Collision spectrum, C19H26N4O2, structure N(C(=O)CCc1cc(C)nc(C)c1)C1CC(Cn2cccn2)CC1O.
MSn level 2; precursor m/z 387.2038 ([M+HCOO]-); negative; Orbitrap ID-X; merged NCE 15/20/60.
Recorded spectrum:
41.9981   4 = CNO-
44.9977   85
67.0297   32 = C3H3N2-
177.1027   3 = C10H13N2O-
341.1984   100 = C19H25N4O2-
387.2034   3
